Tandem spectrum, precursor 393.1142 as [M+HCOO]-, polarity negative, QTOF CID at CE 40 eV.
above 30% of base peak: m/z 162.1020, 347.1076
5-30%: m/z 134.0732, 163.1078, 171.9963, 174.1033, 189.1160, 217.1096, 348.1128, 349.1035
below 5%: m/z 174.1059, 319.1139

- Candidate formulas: C17H18ClFN4O (+2.0 ppm), C9H25ClN6O2S2 (-2.6 ppm), C25H16O2 (+2.8 ppm), C14H16N6O5 (-6.4 ppm), C11H25O10P (-7.3 ppm); 93 CHNOPSFCl formulas within 10 ppm
- Formula: C17H18ClFN4O
- Give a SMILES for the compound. O=C(c1cc(F)cc(Cl)c1)N1CCCC(c2n[nH]c(C3CC3)n2)C1
